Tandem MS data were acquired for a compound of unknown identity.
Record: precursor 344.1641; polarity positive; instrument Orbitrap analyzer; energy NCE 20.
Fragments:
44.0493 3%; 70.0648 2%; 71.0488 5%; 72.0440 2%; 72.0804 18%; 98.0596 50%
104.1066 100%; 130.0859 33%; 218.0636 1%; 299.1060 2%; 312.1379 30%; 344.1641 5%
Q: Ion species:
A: [M+H]+
Q: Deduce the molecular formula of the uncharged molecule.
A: C15H25N3O4S
Q: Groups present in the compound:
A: methoxy; sulfonamide; urea; benzene ring
Q: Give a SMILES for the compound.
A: COCCCN(C)C(=O)Nc1ccc(S(=O)(=O)N(C)C)c(C)c1
